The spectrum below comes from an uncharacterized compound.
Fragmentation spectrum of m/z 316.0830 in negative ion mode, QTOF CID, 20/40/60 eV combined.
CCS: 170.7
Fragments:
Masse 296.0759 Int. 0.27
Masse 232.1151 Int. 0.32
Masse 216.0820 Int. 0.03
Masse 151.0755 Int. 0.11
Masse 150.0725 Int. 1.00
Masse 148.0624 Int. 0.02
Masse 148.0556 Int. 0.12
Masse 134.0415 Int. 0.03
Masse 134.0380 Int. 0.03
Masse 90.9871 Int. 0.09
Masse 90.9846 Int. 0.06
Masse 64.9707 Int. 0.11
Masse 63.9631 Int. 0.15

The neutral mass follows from [M-H]- as 316.0830 + 1.0073 = 317.0903 Da.
Taking C14H17F2NO3S from the 57 candidates at 10 ppm (+1.8 ppm error, RDBE 6).
Fragment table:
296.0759 C14H15FNO3S-, loss of hydrogen fluoride (FH)
216.0820 C13H11FNO-, loss of CH5FO2S
150.0725 C9H9FN-, loss of C5H7FO3S
148.0556 C9H7FN-, loss of C5H9FO3S
134.0415 C8H5FN-, loss of C6H11FO3S
90.9871 C2H3O2S-, loss of C12H13F2NO
64.9707 HO2S-, loss of C14H15F2NO
63.9631 O2S-, loss of C14H16F2NO
Annotated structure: N-[2-(2,4-difluorophenyl)propyl]-1,1-dioxo-1lambda6-thiolane-3-carboxamide (C14H17F2NO3S), CC(CNC(=O)C1CCS(=O)(=O)C1)c1ccc(F)cc1F
